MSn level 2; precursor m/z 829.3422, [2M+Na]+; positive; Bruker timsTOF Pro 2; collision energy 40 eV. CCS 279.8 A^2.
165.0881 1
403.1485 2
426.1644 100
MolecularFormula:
C21H21N7O2
Precursor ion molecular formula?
C42H42N14NaO4+
Best-matching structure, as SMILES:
CC(Nc1ccc(NC(=O)CCc2nc(-c3nnc[nH]3)no2)cc1)c1ccccc1
